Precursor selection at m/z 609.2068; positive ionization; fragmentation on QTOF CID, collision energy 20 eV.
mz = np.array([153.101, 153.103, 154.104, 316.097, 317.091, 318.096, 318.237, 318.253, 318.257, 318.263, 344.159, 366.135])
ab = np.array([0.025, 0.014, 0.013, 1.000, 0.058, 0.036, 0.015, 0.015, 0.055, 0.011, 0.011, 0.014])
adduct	[2M+Na]+
formula	C15H19NO3S
rdbe	7
